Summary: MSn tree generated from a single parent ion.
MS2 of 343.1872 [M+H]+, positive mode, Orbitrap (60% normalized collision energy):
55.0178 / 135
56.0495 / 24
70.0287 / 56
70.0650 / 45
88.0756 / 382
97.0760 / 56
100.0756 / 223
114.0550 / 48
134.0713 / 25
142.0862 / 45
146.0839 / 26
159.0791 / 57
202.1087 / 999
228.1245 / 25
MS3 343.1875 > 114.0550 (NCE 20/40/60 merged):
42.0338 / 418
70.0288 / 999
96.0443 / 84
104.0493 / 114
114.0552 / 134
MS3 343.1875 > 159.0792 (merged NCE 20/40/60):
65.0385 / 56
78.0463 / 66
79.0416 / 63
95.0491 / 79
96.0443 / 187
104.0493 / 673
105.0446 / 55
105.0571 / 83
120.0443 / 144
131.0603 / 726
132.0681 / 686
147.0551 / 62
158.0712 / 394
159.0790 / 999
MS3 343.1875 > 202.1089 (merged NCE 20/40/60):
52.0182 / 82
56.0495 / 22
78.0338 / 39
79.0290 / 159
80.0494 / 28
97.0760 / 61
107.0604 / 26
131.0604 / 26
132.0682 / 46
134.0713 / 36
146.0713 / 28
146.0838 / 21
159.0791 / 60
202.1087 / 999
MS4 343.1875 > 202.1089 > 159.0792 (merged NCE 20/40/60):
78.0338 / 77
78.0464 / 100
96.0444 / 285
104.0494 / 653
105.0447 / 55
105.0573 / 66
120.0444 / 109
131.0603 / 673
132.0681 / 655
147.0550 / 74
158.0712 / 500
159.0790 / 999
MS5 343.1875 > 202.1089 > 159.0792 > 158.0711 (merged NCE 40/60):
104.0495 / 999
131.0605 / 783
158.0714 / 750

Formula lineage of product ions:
C17H23N6O2+ -(C12H15N5)-> C5H8NO2+
C17H23N6O2+ -(C7H11NO2)-> C10H12N5+ -(CH3N2)-> C9H9N3+ -(H)-> C9H8N3+
Formula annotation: C17H22N6O2
Identify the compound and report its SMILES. Cc1cc(C)n(-c2cc(N3CC(C(=O)N4CCOCC4)C3)ncn2)n1
